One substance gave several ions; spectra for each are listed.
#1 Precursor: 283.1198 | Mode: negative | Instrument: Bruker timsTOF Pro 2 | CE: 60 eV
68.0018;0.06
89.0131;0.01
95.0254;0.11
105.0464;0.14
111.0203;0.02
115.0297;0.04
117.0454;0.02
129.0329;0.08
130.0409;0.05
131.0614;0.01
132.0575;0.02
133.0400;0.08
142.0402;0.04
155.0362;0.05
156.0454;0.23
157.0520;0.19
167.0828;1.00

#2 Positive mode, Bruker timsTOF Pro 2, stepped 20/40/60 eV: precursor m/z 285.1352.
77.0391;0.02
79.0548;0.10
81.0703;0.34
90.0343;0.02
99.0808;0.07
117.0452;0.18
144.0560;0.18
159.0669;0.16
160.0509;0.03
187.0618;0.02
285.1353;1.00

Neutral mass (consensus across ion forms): 284.1271 from 283.1198 as [M-H]-, 284.1279 from 285.1352 as [M+H]+
Formula: C15H16N4O2
Fragments: from the [M-H]- precursor, 167.0828 C8H11N2O2-, 157.0520 C8H5N4-, 133.0400 C7H5N2O-, 105.0464 C6H5N2-, 95.0254 C4H3N2O-
Smiles: CC1(C)CCC(c2nc(-c3nccc4[nH]ccc34)no2)O1
